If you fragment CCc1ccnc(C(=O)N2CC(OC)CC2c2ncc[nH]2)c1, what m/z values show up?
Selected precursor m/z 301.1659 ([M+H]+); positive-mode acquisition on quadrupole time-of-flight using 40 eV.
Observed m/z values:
77.038 ... 25, 78.033 ... 59, 79.053 ... 28, 106.065 ... 659, 119.061 ... 999, 134.060 ... 101, 174.078 ... 22, 189.103 ... 291, 207.113 ... 34
CCS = 172.7
